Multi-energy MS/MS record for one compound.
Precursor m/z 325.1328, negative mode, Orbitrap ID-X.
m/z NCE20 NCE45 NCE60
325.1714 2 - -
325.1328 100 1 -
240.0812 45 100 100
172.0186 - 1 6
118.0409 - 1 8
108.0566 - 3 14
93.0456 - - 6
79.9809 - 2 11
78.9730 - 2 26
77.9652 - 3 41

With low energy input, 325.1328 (C14H21N4O3S-) is the prominent product ion; with high energy input, 240.0812 (C10H14N3O2S-) is.
Adduct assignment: [M-H]-
Formula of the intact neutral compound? C14H22N4O3S
Tentative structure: c1(S(=O)(=O)NC(=O)NC(C)C)cnccc1N1CCCCC1
